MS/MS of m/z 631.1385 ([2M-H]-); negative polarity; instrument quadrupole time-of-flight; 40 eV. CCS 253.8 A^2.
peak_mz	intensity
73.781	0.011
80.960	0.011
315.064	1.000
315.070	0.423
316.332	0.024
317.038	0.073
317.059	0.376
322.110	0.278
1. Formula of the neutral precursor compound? C15H13ClN4O2
2. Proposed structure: Cc1nc(-c2ccc(NC(=O)c3ccoc3C)cc2Cl)n[nH]1
3. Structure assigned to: N-[3-chloro-4-(5-methyl-1H-1,2,4-triazol-3-yl)phenyl]-2-methylfuran-3-carboxamide
